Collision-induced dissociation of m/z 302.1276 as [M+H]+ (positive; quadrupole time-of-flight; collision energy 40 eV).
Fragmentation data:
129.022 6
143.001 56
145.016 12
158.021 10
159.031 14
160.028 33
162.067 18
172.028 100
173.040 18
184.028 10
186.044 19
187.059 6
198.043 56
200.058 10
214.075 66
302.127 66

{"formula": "C13H20ClN3O3", "smiles": "COCC1CN(c2nc(OC)ncc2Cl)CC(C)(C)O1", "name": "4-(5-chloro-2-methoxypyrimidin-4-yl)-6-(methoxymethyl)-2,2-dimethylmorpholine"}
